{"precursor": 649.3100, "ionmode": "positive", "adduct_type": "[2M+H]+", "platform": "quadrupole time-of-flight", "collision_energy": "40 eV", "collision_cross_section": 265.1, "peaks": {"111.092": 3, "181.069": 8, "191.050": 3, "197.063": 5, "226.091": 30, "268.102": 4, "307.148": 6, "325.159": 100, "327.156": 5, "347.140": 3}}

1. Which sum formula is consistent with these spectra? C16H24N2O3S
2. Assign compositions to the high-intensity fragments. 226.091 C11H16NO2S+; 197.063 C10H13O2S+; 181.069 C10H13OS+
3. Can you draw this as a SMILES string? C(CC(=O)NCC=C)NS(=O)(=O)c1ccc(C(C)(C)C)cc1
